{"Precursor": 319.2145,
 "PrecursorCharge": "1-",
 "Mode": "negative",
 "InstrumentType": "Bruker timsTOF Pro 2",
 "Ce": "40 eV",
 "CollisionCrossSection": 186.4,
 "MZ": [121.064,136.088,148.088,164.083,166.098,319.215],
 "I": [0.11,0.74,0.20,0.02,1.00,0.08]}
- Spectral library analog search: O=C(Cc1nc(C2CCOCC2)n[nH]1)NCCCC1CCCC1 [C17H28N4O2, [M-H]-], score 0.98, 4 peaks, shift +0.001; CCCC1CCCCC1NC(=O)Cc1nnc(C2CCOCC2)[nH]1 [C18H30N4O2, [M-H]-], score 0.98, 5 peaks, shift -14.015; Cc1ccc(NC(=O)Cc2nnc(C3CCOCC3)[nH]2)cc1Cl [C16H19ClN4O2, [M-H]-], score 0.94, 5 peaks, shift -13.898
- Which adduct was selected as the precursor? [M-H]-
- Formulas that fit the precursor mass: C17H28N4O2 (+1.7 ppm), C14H29FN4O3 (-1.9 ppm), C17H36OS2 (+3.2 ppm), C15H27F3N4 (+9.4 ppm); 12 CHNOPSFCl formulas within 10 ppm
- So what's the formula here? C17H28N4O2
- Determine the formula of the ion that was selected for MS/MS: C17H27N4O2-
- Moieties: amide
- Write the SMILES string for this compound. CC1(C)CCCCC1NC(=O)Cc1nnc(C2CCOCC2)[nH]1
- What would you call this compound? N-(2,2-dimethylcyclohexyl)-2-[5-(oxan-4-yl)-4H-1,2,4-triazol-3-yl]acetamide
